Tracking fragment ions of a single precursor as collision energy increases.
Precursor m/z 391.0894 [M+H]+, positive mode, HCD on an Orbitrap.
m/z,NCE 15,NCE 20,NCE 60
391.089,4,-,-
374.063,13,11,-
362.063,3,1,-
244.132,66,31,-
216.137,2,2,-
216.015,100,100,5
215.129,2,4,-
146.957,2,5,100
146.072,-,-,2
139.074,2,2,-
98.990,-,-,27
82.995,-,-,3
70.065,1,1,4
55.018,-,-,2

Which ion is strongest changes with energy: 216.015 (C8H10NO2S2+) at the low end, 146.957 (C4H3O2S2+) at the high end.
Fragments	374.063 C17H16N3O3S2+; 216.015 C8H10NO2S2+; 146.957 C4H3O2S2+
Formula	C17H18N4O3S2
Smiles	NCc1ccc(-c2noc(C3CCCN3S(=O)(=O)c3cccs3)n2)cc1
